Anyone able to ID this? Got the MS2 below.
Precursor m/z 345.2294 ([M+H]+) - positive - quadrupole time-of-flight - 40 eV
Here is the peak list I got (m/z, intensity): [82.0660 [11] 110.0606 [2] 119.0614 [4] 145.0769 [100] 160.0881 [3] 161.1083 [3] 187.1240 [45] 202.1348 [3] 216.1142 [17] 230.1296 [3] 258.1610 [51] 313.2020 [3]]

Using [M+H]+, the arithmetic 345.2294 - 1.0073 gives 344.2221 Da for M.
Searched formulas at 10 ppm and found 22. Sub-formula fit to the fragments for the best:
C19H28N4O2 +2.6 ppm, 99%
C9H26F2N10O2 +3.8 ppm, 50%
C12H25FN10O +7.1 ppm, 31%
C24H28N2 -9.1 ppm, 67%
C17H27F3N4 +9.7 ppm, 29%
The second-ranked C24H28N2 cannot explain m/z 258.1610, whereas C19H28N4O2 assigns it as C15H20N3O+.
Chosen: C19H28N4O2. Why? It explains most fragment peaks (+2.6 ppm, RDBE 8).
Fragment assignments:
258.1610 C15H20N3O+, loss of C4H9NO
216.1142 C12H14N3O+, loss of C7H15NO
187.1240 C12H15N2+, loss of C7H14N2O2
145.0769 C9H9N2+, loss of C10H20N2O2
82.0660 C5H8N+, loss of C14H21N3O2
What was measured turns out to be CON1CCC(C(=O)NC(C)c2nc3ccccc3n2C(C)C)CC1, i.e. C19H28N4O2.
